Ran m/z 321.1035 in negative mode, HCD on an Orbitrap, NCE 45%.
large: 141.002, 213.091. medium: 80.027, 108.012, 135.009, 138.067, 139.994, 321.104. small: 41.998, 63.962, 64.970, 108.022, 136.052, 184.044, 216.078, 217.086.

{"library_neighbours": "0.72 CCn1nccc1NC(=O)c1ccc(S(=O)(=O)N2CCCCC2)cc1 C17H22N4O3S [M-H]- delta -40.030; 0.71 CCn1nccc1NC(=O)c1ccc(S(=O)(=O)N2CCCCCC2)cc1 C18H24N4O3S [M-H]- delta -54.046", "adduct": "[M-H]-", "candidate_formulas": "C14H18N4O3S (+2.5 ppm), C13H23ClN2O3S (-3.2 ppm), C8H20F2N4O5S (-4.6 ppm); 30 CHNOPSFCl formulas within 5 ppm", "formula": "C14H18N4O3S", "smiles": "Cc1cc(NC(=O)c2ccc(S(=O)(=O)N(C)C)cc2)n(C)n1"}
